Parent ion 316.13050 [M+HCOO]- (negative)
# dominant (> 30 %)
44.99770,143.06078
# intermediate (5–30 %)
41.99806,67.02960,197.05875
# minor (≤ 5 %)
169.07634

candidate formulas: C7H19ClFN7O (-0.2 ppm), C15H17N3O2 (+0.8 ppm), C8H17N9S (-1.7 ppm), C10H20F3N3S (-2.6 ppm); 9 CHNOPSFCl formulas within 5 ppm
formula: C15H17N3O2
smiles: CC(NC(=O)C1(O)CC1)c1ccc(-n2ccnc2)cc1
instrument: Orbitrap ID-X
collision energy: NCE 60
